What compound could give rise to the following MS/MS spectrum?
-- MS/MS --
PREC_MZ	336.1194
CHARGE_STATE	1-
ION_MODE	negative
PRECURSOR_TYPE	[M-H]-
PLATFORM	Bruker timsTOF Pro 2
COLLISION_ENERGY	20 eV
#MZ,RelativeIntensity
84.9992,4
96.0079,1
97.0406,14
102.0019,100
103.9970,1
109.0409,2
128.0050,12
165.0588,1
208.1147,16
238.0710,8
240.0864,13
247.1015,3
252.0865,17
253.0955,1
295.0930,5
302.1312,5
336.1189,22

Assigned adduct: [M-H]-. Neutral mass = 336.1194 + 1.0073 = 337.1267 Da.
Within 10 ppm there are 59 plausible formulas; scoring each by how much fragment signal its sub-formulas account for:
C9H20FN9S2 -0.1 ppm, 100%
C13H21F2N3O3S -1.5 ppm, 100%
C16H20FN3O2S +1.9 ppm, 100%
C19H19N3OS +5.3 ppm, 99%
C9H17F2N9OS +6.5 ppm, 100%
While C16H20FN3O2S and C9H20FN9S2 explain an equal share of the peaks, the assignment goes to C16H20FN3O2S (+1.9 ppm, RDBE 8).
Annotated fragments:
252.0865 C13H15FNOS-, loss of C3H4N2O
240.0864 C12H15FNOS-, loss of C4H4N2O
238.0710 C12H13FNOS-, loss of C4H6N2O
208.1147 C12H15FNO-, loss of C4H4N2OS
128.0050 C4H4N2OS-, loss of C12H15FNO
102.0019 C3H4NOS-, loss of C13H15FN2O
97.0406 C4H5N2O-, loss of C12H14FNOS
Correct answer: Cc1noc(CSCC(=O)NC(c2ccc(F)cc2)C(C)C)n1 with formula C16H20FN3O2S
